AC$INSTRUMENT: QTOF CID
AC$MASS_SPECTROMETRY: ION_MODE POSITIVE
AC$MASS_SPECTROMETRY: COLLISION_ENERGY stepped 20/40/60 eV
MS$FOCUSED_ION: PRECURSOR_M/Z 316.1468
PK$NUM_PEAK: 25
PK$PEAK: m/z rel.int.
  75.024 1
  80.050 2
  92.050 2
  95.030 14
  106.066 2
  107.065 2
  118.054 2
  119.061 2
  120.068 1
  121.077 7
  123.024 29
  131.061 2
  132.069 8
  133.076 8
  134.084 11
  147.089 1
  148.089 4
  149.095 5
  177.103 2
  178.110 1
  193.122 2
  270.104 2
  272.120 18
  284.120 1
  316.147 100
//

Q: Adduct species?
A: [M+H]+
Q: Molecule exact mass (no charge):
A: 315.1383
Q: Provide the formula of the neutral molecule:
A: C17H18FN3O2
Q: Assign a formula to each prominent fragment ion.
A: 272.120 C15H15FN3O+; 123.024 C7H4FO+; 95.030 C6H4F+
Q: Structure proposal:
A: O=C(NCc1ccnc(N2CCOCC2)c1)c1cccc(F)c1
